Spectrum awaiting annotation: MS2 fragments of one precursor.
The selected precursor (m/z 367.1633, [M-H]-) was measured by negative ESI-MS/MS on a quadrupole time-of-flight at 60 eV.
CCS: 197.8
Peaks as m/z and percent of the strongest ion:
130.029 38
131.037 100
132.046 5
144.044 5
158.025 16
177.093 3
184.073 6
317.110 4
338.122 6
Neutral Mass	368.1712
Precursor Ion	C19H22F3N2O2-
Fragments	158.025 C9H4NO2-, 131.037 C8H5NO-, 130.029 C8H4NO-
Formula	C19H23F3N2O2
Rdbe	8
Groups	amide; benzene ring; indole; piperidine; trifluoromethyl
Smiles	CCOc1ccc2cc(C(=O)N3CCC(C(F)(F)F)C(C)(C)C3)[nH]c2c1
